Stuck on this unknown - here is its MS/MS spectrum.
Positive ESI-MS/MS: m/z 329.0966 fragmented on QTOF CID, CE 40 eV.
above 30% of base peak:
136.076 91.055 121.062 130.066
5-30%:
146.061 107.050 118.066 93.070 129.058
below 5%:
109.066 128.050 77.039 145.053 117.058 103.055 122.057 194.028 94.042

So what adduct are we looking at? [M+H]+
Which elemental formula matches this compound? C17H16N2O3S
What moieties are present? methoxy; sulfonamide; benzene ring; pyridine
Putative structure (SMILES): COc1ccccc1CNS(=O)(=O)c1cnc2ccccc2c1
